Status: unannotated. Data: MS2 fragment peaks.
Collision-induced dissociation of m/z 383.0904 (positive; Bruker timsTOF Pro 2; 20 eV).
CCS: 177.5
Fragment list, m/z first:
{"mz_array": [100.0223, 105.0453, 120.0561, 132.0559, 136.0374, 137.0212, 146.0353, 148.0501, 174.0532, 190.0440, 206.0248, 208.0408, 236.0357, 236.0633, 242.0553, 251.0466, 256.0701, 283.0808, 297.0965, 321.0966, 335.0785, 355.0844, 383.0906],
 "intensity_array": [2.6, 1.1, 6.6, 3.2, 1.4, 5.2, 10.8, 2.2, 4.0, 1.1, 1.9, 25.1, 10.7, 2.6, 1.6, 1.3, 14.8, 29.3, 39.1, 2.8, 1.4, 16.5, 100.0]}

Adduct [M+H]+ -> M = 383.0904 - 1.0073 = 382.0831 Da
Of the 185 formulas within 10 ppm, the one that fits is C15H13F3N6OS (+2.0 ppm, RDBE 11).
Assign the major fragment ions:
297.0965 C13H12F3N4O+, loss of C2H2N2S
283.0808 C12H10F3N4O+, loss of C3H4N2S
256.0701 C11H9F3N3O+, loss of C4H5N3S
146.0353 C7H4N3O+, loss of C8H10F3N3S
120.0561 C6H6N3+, loss of C9H8F3N3OS
Fragment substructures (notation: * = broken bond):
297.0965 *CN1CCC(c2nc(-c3cccnc3)no2)(C(F)(F)F)C1
283.0808 *N1CCC(c2nc(-c3cccnc3)no2)(C(F)(F)F)C1
146.0353 *c1nc(-c2cccnc2)no1
Assigned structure FC(F)(F)C1(c2nc(-c3cccnc3)no2)CCN(Cc2cnns2)C1; molecular formula C15H13F3N6OS.
